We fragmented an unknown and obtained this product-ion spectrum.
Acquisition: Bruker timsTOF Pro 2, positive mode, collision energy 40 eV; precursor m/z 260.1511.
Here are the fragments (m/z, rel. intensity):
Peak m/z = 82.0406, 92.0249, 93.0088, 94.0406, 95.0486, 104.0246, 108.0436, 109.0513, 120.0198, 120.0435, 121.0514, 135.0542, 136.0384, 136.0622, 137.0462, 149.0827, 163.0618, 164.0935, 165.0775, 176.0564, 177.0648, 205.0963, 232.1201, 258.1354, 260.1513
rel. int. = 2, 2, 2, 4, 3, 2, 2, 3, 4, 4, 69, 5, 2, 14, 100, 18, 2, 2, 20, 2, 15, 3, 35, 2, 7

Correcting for [M+H]+, the parent compound comes out at 260.1511 - 1.0073 = 259.1438 Da.
8 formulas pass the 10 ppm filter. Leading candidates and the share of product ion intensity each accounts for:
C13H17N5O +2.0 ppm, 98%
C10H18FN5O2 -2.4 ppm, 3%
C13H25NS2 +3.8 ppm, 8%
C11H22N3O2P -4.4 ppm, 1%
The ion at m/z 121.0514 discriminates the candidates: C13H17N5O gives C5H5N4+, while C13H25NS2 offers no subformula.
Most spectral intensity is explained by C13H17N5O; it sits at +2.0 ppm with RDBE 8.
Peak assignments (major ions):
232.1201 C11H14N5O+, loss of ethylene (C2H4)
177.0648 C7H7N5O+, loss of C6H11
136.0622 C5H6N5+, loss of C8H12O
135.0542 C7H7N2O+, loss of C6H11N3
121.0514 C5H5N4+, loss of C8H13NO
Correct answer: CCNc1cnc(-c2noc(CC3(C)CC3)n2)cn1 with formula C13H17N5O
